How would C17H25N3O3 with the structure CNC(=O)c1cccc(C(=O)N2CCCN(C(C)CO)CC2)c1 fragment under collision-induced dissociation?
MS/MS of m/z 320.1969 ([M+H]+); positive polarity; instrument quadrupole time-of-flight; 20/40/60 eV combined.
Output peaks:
103.018 6 C7H3O+
106.066 23 C7H8N+
114.092 5 C6H12NO+
134.060 11 C8H8NO+
162.055 70 C9H8NO2+
219.113 20 C12H15N2O2+
231.113 3 C13H15N2O2+
302.187 16 C17H24N3O2+
320.197 100 C17H26N3O3+
